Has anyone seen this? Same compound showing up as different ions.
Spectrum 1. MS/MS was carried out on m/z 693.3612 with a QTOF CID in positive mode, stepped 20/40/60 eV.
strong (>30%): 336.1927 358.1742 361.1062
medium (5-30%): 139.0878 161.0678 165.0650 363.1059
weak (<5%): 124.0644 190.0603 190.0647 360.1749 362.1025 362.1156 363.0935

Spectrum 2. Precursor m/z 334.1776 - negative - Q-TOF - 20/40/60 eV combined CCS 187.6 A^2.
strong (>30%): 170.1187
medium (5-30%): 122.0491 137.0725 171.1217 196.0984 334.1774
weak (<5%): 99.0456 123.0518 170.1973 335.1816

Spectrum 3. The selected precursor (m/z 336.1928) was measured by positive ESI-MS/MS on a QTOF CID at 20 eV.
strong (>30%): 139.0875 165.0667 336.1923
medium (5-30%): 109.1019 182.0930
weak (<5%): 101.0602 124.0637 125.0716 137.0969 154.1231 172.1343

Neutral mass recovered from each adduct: 335.1860 from 693.3612 as [2M+Na]+; 335.1849 from 334.1776 as [M-H]-; 335.1855 from 336.1928 as [M+H]+.
Q: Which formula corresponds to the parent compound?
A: C17H25N3O4
Q: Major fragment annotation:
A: from the [M-H]- precursor, 196.0984 C10H14NO3-, 170.1187 C9H16NO2-, 137.0725 C7H9N2O-, 122.0491 C6H6N2O-
Q: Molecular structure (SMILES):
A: COc1ncc(C)cc1NC(=O)NC(C)C1CC(C(=O)O)C1(C)C
